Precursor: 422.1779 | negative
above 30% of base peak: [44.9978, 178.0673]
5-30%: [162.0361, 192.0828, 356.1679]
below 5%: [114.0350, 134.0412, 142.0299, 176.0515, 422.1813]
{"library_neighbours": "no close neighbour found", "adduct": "[M+HCOO]-", "formula": "C21H25F2NO3", "rdbe": "9", "smiles": "C(O)(CNC(=O)CC(C)c1ccc(F)cc1F)c1ccc(OC(C)C)cc1", "instrument": "Orbitrap ID-X, MSn scans merged into one pseudo-MS2", "collision_energy": "NCE 15/20/40/60 merged"}
